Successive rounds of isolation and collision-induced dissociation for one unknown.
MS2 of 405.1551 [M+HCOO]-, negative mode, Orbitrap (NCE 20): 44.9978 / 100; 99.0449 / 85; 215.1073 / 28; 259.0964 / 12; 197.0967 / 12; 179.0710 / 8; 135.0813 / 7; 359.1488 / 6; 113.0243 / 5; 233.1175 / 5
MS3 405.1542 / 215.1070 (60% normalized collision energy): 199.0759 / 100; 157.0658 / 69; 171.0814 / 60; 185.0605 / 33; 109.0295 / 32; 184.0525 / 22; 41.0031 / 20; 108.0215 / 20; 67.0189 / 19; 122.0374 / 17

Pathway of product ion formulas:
C21H25O8-, minus C7H10O6 gives C14H15O2-
formula: C20H24O6
smiles: C=C1C(=O)OC2C(OC(=O)C(C)=CC)C(C)=CC(=O)C=C(C)CC(O)C12
